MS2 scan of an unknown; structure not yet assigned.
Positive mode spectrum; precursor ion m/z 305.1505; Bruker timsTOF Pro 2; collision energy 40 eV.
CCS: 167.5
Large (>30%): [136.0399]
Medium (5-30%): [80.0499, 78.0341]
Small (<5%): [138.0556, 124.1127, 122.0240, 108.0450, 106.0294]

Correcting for [M+H]+, the parent compound comes out at 305.1505 - 1.0073 = 304.1432 Da.
Neutral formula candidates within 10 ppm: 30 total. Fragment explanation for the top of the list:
C9H20N8O2S +0.8 ppm, 100%
C16H20N2O4 +3.0 ppm, 100%
C10H21N6O3P +6.4 ppm, 100%
C9H17FN8O3 +8.1 ppm, 100%
C11H18F2N6O2 -8.9 ppm, 100%
Equal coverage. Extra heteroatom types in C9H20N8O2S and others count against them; C16H20N2O4 stands (+3.0 ppm, RDBE 8).
Fragment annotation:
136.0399 C7H6NO2+, loss of C9H15NO2
108.0450 C6H6NO+, loss of C10H15NO3
106.0294 C6H4NO+, loss of C10H17NO3
80.0499 C5H6N+, loss of C11H15NO4
78.0341 C5H4N+, loss of C11H17NO4
Name: 1-(2-methoxypyridine-3-carbonyl)-octahydro-1H-indole-2-carboxylic acid; Formula: C16H20N2O4; SMILES: COc1ncccc1C(=O)N1C(C(=O)O)CC2CCCCC21
